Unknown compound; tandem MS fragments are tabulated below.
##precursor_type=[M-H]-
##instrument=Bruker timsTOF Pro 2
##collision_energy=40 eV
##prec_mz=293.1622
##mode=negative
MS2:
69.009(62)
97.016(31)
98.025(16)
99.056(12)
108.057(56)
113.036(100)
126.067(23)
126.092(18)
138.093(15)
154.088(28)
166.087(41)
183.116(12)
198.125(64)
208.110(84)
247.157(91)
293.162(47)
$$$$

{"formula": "C14H22N4O3", "smiles": "o1cnc(C(C)CNC(=O)C2CC(=O)N(CC(C)C)C2)n1"}
